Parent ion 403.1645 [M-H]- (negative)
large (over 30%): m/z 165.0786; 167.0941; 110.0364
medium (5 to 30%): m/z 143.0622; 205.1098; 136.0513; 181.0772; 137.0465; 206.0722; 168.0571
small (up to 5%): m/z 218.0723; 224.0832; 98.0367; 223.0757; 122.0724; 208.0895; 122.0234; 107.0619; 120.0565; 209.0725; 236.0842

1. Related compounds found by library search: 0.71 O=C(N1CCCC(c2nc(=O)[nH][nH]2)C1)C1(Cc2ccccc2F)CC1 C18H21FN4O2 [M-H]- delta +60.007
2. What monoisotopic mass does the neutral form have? 404.1709
3. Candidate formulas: C20H20N8O2 (+2.1 ppm), C16H25FN4O7 (+2.6 ppm), C13H30Cl2N6O4 (+3.0 ppm), C14H33N2O7PS (-7.0 ppm), C25H20N6 (-7.8 ppm); 129 CHNOPSFCl formulas within 10 ppm
4. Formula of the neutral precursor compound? C20H20N8O2
5. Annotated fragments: 167.0941 C7H11N4O-, 165.0786 C7H9N4O-, 110.0364 C4H4N3O-
6. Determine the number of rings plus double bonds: 15
7. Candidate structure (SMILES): Cc1c(C(=O)N2CCCC(c3nc(=O)[nH][nH]3)C2)nnn1-c1cccc2cccnc12
8. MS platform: Bruker timsTOF Pro 2
9. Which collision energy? 60 eV
10. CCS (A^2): 194.9
